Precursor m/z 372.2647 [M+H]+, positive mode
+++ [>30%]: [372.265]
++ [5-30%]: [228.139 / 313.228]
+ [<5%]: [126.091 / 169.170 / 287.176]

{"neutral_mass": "371.2573", "formula": "C22H33N3O2", "fragments": "313.228 C20H29N2O+; 228.139 C15H18NO+", "smiles": "CC(=O)NC(CC(=O)N1CCCC1CN1CCCCC1)c1ccc(C)cc1", "instrument": "Orbitrap ID-X", "collision_energy": "NCE 20%"}
